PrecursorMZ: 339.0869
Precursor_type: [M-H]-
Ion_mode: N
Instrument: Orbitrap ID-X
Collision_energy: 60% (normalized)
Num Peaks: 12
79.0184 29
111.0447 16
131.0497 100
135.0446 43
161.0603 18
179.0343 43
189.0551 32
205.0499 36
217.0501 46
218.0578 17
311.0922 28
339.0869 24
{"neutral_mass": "340.0947", "precursor_ion": "C19H15O6-", "fragments": "311.0922 C18H15O5-; 218.0578 C12H10O4-; 217.0501 C12H9O4-; 205.0499 C11H9O4-; 189.0551 C11H9O3-; 161.0603 C10H9O2-; 135.0446 C8H7O2-; 79.0184 C5H3O-", "neutral_losses": "CO (carbon monoxide) to 311.0922", "formula": "C19H16O6", "rdbe": "12", "class": "Phenylpropanoids and polyketides / Homoisoflavonoids", "np_class": "Polyketides / Chromanes", "groups": "phenol, benzene ring", "smiles": "c1(C)c(O)c(C)c2occ(Cc3ccc4c(c3)OCO4)c(=O)c2c1O", "name": "Methylophiopogonone A"}
